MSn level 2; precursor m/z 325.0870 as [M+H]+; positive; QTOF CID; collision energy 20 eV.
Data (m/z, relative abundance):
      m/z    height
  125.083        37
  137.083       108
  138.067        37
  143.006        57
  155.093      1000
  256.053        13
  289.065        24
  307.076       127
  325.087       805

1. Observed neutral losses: H2O (water) to 307.076
2. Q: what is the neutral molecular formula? C14H14ClFN4O2
3. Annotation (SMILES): O=C(Cc1c(F)cccc1Cl)NC1CCOC1c1ncn[nH]1
